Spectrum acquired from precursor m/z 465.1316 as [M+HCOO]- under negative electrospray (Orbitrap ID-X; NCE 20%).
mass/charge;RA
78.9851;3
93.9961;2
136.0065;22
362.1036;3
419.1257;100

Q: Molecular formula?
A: C18H23F3N2O4S
Q: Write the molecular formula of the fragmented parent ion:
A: C19H24F3N2O6S-
Q: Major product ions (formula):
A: 419.1257 C18H22F3N2O4S-
Q: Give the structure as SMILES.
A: CNC(=O)CS(=O)(=O)C1CCN(C(=O)CCc2ccc(C(F)(F)F)cc2)CC1
